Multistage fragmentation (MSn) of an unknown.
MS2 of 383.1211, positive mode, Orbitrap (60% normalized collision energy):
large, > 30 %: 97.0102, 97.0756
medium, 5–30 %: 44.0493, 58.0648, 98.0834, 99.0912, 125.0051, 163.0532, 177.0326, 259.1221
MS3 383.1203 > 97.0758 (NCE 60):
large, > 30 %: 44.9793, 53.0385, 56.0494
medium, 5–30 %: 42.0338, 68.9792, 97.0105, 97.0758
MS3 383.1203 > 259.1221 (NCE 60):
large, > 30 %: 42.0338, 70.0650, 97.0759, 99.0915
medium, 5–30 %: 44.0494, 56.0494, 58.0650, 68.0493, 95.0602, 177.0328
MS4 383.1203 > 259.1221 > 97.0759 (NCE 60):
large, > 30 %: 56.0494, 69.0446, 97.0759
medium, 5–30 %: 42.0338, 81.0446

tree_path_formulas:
C16H23N4O3S2+ -(C11H14N2O3S2)-> C5H9N2+
C16H23N4O3S2+ -(C6H4OS)-> C10H19N4O2S+ -(C5H10N2O2S)-> C5H9N2+
1. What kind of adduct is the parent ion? [M+H]+
2. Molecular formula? C16H22N4O3S2
3. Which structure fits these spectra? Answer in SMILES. Cc1nc(S(=O)(=O)N2CCCN(C(=O)Cc3cccs3)CC2)cn1C
